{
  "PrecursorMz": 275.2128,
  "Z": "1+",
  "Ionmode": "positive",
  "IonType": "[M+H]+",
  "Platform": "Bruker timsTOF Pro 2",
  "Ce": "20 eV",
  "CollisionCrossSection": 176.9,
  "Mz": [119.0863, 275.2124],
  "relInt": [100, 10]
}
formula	C17H26N2O
fragments	119.0863 C9H11+
rdbe	6
smiles	Cc1cccc(CNCC2CCC(C(N)=O)CC2)c1C
